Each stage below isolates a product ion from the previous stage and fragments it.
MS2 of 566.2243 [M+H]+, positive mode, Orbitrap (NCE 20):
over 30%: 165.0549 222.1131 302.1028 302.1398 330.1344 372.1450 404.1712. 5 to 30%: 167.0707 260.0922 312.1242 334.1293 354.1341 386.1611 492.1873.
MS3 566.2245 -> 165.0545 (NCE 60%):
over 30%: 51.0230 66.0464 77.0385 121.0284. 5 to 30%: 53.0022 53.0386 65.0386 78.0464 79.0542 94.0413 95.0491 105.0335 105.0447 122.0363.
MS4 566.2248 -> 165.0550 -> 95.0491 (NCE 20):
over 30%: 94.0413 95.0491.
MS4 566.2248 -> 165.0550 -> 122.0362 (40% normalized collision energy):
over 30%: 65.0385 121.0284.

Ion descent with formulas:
C27H36NO12+ -(C18H27NO9)-> C9H9O3+ -(C3H2O2)-> C6H7O+
C27H36NO12+ -(C18H27NO9)-> C9H9O3+ -(C2H3O)-> C7H6O2+
1. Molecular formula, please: C27H35NO12
2. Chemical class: Prenol lipids / Terpene glycosides
3. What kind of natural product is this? Alkaloids / Tyrosine alkaloids / Terpenoid tetrahydroisoquinoline alkaloids
4. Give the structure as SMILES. C=CC1C(OC2OC(CO)C(O)C(O)C2O)OC=C(C(=O)OC)C1CC1c2cc(O)c(O)cc2CCN1C(C)=O
5. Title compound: Ipecoside
